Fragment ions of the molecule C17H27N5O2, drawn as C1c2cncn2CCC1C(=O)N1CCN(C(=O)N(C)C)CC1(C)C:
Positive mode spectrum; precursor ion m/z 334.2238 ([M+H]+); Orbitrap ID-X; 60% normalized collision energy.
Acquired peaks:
55.054 36 C4H7+
72.044 999 C3H6NO+
81.045 44 C4H5N2+
94.065 152 C6H8N+
95.049 40 C6H7O+
98.096 65 C6H12N+
99.055 31 C4H7N2O+
104.049 99 C7H6N+
121.076 675 C7H9N2+
122.084 34 C7H10N2+
135.092 27 C8H11N2+
141.102 334 C7H13N2O+
148.087 50 C8H10N3+
149.071 348 C8H9N2O+
169.134 76 C9H17N2O+
192.113 69 C10H14N3O+
